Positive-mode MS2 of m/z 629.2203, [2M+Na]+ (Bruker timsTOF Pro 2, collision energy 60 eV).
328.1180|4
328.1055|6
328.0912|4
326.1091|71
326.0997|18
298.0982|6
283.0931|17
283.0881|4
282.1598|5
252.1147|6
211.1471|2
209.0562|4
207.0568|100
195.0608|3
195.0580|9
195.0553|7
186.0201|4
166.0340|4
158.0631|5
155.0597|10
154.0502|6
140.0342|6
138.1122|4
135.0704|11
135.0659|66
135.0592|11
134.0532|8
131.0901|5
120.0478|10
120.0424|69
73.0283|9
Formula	C14H17N5OS
Precursor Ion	C28H34N10NaO2S2+
Smiles	C=CCNC(=O)C(C)SCc1nnnn1-c1ccccc1
Name	2-{[(1-phenyl-1H-1,2,3,4-tetrazol-5-yl)methyl]sulfanyl}-N-(prop-2-en-1-yl)propanamide
